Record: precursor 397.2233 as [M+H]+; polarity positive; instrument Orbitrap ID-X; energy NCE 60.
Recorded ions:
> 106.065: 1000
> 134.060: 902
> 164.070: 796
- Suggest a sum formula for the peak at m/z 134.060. C8H8NO+
- Fragment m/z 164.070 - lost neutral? C13H19N3O
- Formula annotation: C22H28N4O3
- Identify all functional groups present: tertiary amine, urea, benzene ring, piperazine
- Structure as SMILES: c12ccc(C(CNC(=O)Nc3ccc(C)cc3)N3CCN(C)CC3)cc1OCO2
